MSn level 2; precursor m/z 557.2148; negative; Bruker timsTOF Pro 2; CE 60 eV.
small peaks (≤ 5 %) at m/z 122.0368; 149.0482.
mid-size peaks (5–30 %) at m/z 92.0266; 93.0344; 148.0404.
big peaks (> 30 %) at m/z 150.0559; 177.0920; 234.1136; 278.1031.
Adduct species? [2M-H]-
Formula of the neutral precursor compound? C14H17NO5
Annotated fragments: 278.1031 C14H16NO5-, 234.1136 C13H16NO3-, 177.0920 C11H13O2-, 150.0559 C8H8NO2-, 149.0482 C8H7NO2-, 148.0404 C8H6NO2-, 93.0344 C6H5O-, 92.0266 C6H4O-
What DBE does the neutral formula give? 7
SMILES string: O=C(O)CNC(=O)c1cccc(OCC2CCCO2)c1
Identify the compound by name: 2-({3-[(oxolan-2-yl)methoxy]phenyl}formamido)acetic acid
